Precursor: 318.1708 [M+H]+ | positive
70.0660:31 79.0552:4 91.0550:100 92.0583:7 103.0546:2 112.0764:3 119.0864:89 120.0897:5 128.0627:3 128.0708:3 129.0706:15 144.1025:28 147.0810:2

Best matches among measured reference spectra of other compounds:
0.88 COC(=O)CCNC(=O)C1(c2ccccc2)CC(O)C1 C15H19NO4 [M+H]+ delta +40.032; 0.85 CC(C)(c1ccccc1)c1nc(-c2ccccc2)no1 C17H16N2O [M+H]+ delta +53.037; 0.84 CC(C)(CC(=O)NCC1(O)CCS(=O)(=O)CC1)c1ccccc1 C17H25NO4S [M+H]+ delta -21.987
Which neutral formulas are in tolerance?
C15H24FNO5 (-1.0 ppm), C9H25FN5O4P (+2.2 ppm), C18H23NO4 (+2.6 ppm); 25 CHNOPSFCl formulas within 10 ppm
Elemental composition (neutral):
C18H23NO4
Propose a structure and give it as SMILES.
COC(=O)CC1CCCN1C(=O)C1(c2ccccc2)CC(O)C1
Instrument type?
Bruker timsTOF Pro 2
Energy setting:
40 eV
Collision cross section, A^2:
171.0
